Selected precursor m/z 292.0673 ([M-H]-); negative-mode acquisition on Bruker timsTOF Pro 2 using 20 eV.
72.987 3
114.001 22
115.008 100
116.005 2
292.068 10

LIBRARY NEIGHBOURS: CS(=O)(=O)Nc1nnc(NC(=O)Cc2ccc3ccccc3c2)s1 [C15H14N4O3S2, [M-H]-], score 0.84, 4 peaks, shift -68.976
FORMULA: C12H12FN5OS
SMILES: Nc1nnc(SC2CCN(c3ccccc3F)C2=O)[nH]1
